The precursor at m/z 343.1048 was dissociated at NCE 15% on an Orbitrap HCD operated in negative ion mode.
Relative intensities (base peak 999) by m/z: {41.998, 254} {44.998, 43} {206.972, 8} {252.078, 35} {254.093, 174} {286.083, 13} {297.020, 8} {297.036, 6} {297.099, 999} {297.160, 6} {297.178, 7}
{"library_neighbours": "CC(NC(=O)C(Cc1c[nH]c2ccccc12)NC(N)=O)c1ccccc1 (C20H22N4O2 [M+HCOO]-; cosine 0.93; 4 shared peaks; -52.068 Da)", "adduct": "[M+HCOO]-", "candidate_formulas": "C15H14N4O3 (0.0 ppm), C14H22Cl2F2 (-0.2 ppm), C7H15F5N4O3 (+0.6 ppm); 19 CHNOPSFCl formulas within 5 ppm", "formula": "C15H14N4O3", "rdbe": "11", "smiles": "NC(=O)c1cccc(C(=O)NC(C(N)=O)c2ccccc2)n1"}
